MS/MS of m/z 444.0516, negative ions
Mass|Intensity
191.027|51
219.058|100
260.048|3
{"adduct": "[M-H]-", "neutral_mass": "445.0587", "candidate_formulas": "C19H13ClFN5O5 (-0.1 ppm), C17H15ClF3N5O2S (+0.4 ppm), C23H15F4NS2 (+1.5 ppm), C14H21ClF5NO3S2 (+3.9 ppm); 160 CHNOPSFCl formulas within 5 ppm", "formula": "C17H15ClF3N5O2S", "class": "Organoheterocyclic compounds > Thienopyrimidines", "groups": "amide, thiophene, pyrazole, pyrimidine, trifluoromethyl, aryl chloride", "smiles": "Cc1nc2sc3c(c2c(=O)n1NC(=O)c1nn(C)c(C(F)(F)F)c1Cl)CCCC3", "instrument": "Orbitrap ID-X", "collision_energy": "NCE 60"}
